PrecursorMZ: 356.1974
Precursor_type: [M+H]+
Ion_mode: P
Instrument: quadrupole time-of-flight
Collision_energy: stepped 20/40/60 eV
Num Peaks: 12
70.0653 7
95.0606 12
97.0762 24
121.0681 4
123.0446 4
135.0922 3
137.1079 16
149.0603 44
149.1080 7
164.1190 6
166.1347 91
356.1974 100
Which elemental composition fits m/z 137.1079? C8H13N2+. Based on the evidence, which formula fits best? C20H25N3O3. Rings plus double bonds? 10. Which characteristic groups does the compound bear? amide; benzene ring; piperidine; pyrazole. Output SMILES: Cc1cc(C2CCCN(C(=O)CCc3ccc4c(c3)OCCO4)C2)[nH]n1.
